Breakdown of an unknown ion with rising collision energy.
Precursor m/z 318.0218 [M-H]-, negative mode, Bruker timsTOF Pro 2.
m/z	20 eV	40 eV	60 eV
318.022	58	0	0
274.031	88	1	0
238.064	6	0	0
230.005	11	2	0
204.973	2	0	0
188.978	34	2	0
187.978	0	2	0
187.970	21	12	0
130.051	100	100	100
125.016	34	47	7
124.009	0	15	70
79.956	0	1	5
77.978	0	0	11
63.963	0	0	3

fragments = 274.031 C11H13ClNO3S-; 230.005 C9H9ClNO2S-; 188.978 C7H6ClO2S-; 187.970 C7H5ClO2S-; 130.051 C5H8NO3-; 125.016 C7H6Cl-; 124.009 C2H6NO3S-; 77.978 CH2O2S-
formula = C12H14ClNO5S
smiles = O=C(O)C1COCCN1S(=O)(=O)Cc1ccccc1Cl
name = 4-[(2-chlorophenyl)methanesulfonyl]morpholine-3-carboxylic acid
